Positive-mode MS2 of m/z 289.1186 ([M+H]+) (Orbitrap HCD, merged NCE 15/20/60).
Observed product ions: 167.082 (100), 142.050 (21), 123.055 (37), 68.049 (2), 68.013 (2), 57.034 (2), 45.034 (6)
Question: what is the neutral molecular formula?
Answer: C15H16N2O4
Question: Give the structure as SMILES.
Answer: CCc1ocnc1C(=O)N1CCOc2cc(O)ccc2C1
